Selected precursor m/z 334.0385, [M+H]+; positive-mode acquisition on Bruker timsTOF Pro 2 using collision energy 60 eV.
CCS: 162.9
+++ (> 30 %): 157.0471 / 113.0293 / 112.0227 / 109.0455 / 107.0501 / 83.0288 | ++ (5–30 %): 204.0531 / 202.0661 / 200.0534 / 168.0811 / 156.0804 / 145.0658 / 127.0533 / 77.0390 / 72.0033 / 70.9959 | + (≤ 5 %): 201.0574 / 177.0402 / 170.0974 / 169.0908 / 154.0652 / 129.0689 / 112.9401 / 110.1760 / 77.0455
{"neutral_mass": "333.0305", "formula": "C13H13F2NO3S2", "diagnostic_ions": "77.0390 = phenyl", "smiles": "Cc1nc(CS(=O)(=O)Cc2cccc(OC(F)F)c2)cs1"}
